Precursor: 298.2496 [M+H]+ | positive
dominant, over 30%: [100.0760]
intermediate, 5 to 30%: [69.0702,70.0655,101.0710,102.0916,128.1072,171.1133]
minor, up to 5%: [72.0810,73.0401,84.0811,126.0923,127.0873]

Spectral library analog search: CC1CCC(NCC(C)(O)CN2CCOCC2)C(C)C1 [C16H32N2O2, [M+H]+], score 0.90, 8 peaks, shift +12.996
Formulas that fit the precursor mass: C16H31N3O2 (+2.3 ppm), C9H28FN9O (+7.5 ppm), C11H29F2N7 (-9.8 ppm)
Molecular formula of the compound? C16H31N3O2
Informative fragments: 100.0760 = methylene-morpholinium
Degrees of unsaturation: 3
Identify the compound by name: 3-(4-ethylcyclohexyl)-1-[3-(morpholin-4-yl)propyl]urea
In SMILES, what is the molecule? CCC1CCC(NC(=O)NCCCN2CCOCC2)CC1
Instrument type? Bruker timsTOF Pro 2
Collision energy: 60 eV
Collision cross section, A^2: 178.9
